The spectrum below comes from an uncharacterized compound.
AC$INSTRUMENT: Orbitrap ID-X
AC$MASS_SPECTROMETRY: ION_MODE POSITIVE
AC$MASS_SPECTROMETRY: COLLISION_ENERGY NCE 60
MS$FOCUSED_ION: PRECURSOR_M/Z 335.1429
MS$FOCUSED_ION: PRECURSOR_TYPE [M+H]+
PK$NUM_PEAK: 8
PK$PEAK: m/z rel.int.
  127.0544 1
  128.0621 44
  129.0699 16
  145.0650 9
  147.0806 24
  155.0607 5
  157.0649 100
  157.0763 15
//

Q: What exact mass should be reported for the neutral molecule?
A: 334.1351
Q: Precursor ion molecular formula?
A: C17H23N2O3S+
Q: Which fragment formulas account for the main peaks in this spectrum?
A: 157.0649 C11H9O+; 145.0650 C10H9O+; 129.0699 C10H9+; 128.0621 C10H8+
Q: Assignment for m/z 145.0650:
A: C10H9O+
Q: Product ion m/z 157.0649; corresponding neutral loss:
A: C6H14N2O2S
Q: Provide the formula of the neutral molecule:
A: C17H22N2O3S
Q: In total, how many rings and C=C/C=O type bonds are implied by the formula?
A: 8
Q: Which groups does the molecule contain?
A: amide; sulfonamide; benzene ring; piperidine
Q: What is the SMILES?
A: CNS(=O)(=O)C1CCN(C(=O)c2ccc3c(c2)CCC=C3)CC1
